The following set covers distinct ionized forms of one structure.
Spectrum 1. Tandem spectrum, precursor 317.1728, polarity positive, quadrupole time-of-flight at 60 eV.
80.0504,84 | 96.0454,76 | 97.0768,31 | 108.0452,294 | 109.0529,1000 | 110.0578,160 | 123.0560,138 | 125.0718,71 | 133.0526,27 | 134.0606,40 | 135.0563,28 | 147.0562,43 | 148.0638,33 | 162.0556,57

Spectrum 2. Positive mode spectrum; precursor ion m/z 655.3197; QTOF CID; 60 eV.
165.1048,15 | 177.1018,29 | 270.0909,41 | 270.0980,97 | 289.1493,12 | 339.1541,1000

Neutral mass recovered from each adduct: 316.1655 from 317.1728 as [M+H]+; 316.1652 from 655.3197 as [2M+Na]+.
1. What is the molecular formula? C15H20N6O2
2. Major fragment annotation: from the [2M+Na]+ precursor, 339.1541 C15H20N6NaO2+, 270.0980 C13H12N5O2+
3. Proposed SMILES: Cc1c(C(=O)NCc2cc(OC3CCNC3)ccn2)nnn1C
